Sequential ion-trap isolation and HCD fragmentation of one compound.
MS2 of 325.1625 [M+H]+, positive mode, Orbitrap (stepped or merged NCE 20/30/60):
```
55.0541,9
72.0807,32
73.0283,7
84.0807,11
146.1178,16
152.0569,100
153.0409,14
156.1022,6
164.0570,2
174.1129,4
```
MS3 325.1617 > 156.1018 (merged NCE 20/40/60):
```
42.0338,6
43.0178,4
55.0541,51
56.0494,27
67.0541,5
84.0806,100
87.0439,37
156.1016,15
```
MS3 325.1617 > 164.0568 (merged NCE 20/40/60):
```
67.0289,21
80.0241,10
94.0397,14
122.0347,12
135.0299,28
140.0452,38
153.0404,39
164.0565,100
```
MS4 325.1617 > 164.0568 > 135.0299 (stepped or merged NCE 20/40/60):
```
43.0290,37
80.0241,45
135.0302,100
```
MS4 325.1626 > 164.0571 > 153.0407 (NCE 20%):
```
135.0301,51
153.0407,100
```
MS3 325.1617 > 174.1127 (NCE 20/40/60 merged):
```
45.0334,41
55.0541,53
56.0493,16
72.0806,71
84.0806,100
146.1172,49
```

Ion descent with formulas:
C13H21N6O4+ -(C5H7N5O2)-> C8H14NO2+
C13H21N6O4+ -(C7H15NO3)-> C6H6N5O+ -(CH3N)-> C5H3N4O+
C13H21N6O4+ -(C5H5N5O)-> C8H16NO3+
Formula: C13H20N6O4
Class: Carboxylic acids and derivatives / Amino acids, peptides, and analogues
Name: Valacyclovir
Smiles: c1(N)nc(=O)c2ncn(COCCOC(=O)C(N)C(C)C)c2[nH]1
